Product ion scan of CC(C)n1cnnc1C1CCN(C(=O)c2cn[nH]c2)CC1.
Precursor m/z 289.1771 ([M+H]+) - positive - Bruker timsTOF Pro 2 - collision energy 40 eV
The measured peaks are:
m/e;INTENSITY
82.066;0.03
95.024;0.51
110.072;0.02
136.087;0.10
151.098;0.22
153.114;1.00
179.093;0.03
195.161;0.11
